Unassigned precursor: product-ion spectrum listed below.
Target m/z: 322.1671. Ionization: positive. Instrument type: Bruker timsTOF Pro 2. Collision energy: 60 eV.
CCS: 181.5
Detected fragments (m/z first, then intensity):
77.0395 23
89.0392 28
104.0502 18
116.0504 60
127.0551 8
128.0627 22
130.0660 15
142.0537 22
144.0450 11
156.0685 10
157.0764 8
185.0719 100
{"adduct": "[M+H]+", "neutral_mass": "321.1590", "precursor_ion": "C18H20N5O+", "fragments": "185.0719 C11H9N2O+, 157.0764 C10H9N2+, 156.0685 C10H8N2+, 142.0537 C9H6N2+, 77.0395 C6H5+", "diagnostic_ions": "77.0395 = phenyl", "formula": "C18H19N5O", "rdbe": "12", "groups": "amide; benzene ring; pyrazole", "name": "N,3-dimethyl-1-phenyl-N-[2-(pyrazin-2-yl)ethyl]-1H-pyrazole-4-carboxamide", "smiles": "c1c(C(=O)N(C)CCc2cnccn2)c(C)nn1-c1ccccc1"}
